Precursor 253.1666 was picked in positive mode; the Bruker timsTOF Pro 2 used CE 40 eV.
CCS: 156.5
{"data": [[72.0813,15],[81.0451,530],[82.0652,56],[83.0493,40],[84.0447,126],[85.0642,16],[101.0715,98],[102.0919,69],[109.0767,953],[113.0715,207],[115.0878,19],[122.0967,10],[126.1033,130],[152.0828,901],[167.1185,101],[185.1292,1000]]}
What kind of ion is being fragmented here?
[M+H]+
Formula:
C12H20N4O2
Candidate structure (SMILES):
CC(Cn1cccn1)NC(=O)NCC1CCOC1
Common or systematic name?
1-[(oxolan-3-yl)methyl]-3-[1-(1H-pyrazol-1-yl)propan-2-yl]urea
